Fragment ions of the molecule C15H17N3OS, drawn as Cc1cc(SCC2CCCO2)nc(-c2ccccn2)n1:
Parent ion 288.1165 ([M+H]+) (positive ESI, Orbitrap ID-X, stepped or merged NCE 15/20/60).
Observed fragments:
| m/z | abundance |
| --- | --- |
| 288.1164 | 100.0 |
| 204.0590 | 23.6 |
| 43.0177 | 21.3 |
| 105.0443 | 9.9 |
| 100.0211 | 8.6 |
| 67.0539 | 4.0 |
| 82.9946 | 3.4 |
| 85.0646 | 2.5 |
